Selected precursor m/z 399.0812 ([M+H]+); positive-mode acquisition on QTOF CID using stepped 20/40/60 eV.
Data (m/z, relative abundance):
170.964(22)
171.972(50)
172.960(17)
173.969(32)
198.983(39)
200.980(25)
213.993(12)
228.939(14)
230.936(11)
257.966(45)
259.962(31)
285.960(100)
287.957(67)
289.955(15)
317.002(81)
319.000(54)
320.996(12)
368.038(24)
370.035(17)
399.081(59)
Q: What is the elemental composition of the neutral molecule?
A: C17H20Cl2N4OS
Q: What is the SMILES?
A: CNC(=O)CSc1nnc(-c2ccc(Cl)cc2Cl)n1C1CCCCC1
